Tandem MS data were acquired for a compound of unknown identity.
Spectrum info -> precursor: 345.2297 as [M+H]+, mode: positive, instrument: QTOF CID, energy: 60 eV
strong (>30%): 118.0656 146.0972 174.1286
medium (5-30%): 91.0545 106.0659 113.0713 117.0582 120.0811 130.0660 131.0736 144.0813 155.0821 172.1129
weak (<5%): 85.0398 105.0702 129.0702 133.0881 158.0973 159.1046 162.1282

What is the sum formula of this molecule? C19H28N4O2
Structure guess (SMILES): c1cccc(CNC(=O)N2CCC(NC(C)=O)C2)c1N1CCCCC1
